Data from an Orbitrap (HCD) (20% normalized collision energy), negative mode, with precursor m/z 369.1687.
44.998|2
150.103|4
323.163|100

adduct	[M+HCOO]-
candidate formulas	C15H29ClO5 (+0.4 ppm), C17H20N6O (+2.0 ppm), C13H25FN2O6 (+2.6 ppm), C13H28N2O5S (-4.3 ppm), C22H22F2 (+4.8 ppm); 18 CHNOPSFCl formulas within 5 ppm
formula	C17H20N6O
smiles	Cc1cc(NC(=O)N2CCCC(c3cn[nH]c3)C2)cn2ccnc12
name	N-{8-methylimidazo[1,2-a]pyridin-6-yl}-3-(1H-pyrazol-4-yl)piperidine-1-carboxamide
